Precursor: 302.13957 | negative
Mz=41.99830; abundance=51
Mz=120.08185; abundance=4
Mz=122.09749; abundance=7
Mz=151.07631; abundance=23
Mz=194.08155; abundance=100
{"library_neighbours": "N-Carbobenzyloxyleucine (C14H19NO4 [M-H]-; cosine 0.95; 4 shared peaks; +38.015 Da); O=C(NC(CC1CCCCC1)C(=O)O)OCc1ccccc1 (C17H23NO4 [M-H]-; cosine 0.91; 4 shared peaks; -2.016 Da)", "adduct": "[M-H]-", "neutral_mass": "303.1471", "candidate_formulas": "C17H21NO4 (-0.7 ppm), C11H22N5O3P (+2.7 ppm), C12H21F4NO3 (+3.6 ppm); 14 CHNOPSFCl formulas within 5 ppm", "formula": "C17H21NO4", "fragments": "194.08155 C10H12NO3-, 151.07631 C9H11O2-, 122.09749 C8H12N-, 120.08185 C8H10N-, 41.99830 CNO-", "smiles": "N(C(=O)OCc1ccccc1)C(C(=O)O)C(C1CC1)C1CC1", "instrument": "Orbitrap ID-X, MSn scans merged into one pseudo-MS2", "collision_energy": "NCE 15/20/40/60 merged"}
